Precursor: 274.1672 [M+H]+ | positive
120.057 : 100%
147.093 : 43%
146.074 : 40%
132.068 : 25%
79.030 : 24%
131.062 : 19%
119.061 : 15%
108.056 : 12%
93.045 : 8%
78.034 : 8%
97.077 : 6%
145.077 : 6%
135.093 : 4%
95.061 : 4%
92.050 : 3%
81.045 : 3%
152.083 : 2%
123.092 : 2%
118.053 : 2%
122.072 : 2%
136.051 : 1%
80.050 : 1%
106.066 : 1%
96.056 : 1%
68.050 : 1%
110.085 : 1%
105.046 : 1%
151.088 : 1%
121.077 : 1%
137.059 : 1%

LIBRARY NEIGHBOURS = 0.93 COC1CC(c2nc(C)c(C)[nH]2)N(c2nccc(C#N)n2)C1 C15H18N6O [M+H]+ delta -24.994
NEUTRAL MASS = 273.1590
CANDIDATE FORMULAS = C11H20FN5O2 (-0.7 ppm), C13H24ClN3O (-3.2 ppm), C14H19N5O (+3.5 ppm), C8H21F2N5O3 (-4.8 ppm), C14H27NS2 (+5.2 ppm); 10 CHNOPSFCl formulas within 10 ppm
FORMULA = C14H19N5O
PRECURSOR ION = C14H20N5O+
SMILES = c1(C)[nH]c(C2CC(OC)CN2c2ncccn2)nc1C
INSTRUMENT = Bruker timsTOF Pro 2
COLLISION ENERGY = 60 eV
CCS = 162.8
